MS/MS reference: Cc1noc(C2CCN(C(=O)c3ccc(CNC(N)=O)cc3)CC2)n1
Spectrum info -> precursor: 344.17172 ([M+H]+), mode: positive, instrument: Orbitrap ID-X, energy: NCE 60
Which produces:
|| mass/charge || intensity % || Ion ||
|| 79.05389 || 5 || C6H7+ ||
|| 89.03826 || 25 || C7H5+ ||
|| 95.04886 || 2 || C6H7O+ ||
|| 104.04914 || 14 || C7H6N+ ||
|| 105.03323 || 3 || C7H5O+ ||
|| 106.06477 || 7 || C7H8N+ ||
|| 107.04879 || 6 || C7H7O+ ||
|| 132.04413 || 100 || C8H6NO+ ||
|| 134.05977 || 4 || C8H8NO+ ||
|| 160.03899 || 84 || C9H6NO2+ ||
|| 177.06572 || 24 || C9H9N2O2+ ||
